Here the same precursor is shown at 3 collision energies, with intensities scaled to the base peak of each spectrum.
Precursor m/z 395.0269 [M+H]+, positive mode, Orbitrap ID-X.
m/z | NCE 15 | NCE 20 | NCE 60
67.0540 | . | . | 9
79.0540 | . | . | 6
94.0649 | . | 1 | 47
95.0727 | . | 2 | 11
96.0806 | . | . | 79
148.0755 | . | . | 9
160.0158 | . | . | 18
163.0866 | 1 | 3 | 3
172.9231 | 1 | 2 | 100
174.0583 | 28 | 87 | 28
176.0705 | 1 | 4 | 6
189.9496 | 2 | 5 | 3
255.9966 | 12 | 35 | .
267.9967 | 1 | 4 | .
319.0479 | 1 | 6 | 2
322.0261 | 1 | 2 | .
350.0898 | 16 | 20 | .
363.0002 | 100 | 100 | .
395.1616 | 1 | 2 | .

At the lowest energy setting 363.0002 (C12H16BrN2O4S+) is the base peak; at the highest, 172.9231 (C5H2BrO2+) is.
formula: C13H19BrN2O5S
smiles: O=S(C)(=O)N1CCC(CNC(=O)c2ccc(Br)o2)(OC)CC1
